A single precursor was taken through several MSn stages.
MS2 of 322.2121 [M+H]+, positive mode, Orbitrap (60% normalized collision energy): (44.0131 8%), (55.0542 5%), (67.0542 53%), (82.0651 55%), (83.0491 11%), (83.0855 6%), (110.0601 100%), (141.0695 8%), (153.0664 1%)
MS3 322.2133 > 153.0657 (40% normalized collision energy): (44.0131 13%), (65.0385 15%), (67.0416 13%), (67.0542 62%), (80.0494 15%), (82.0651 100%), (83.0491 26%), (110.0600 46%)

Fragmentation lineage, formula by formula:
C17H28N3O3+ -(C10H19NO)-> C7H9N2O2+
{"formula": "C17H27N3O3", "smiles": "O=C(NCC(c1ccco1)N1CCOCC1)NC1CCCCC1"}
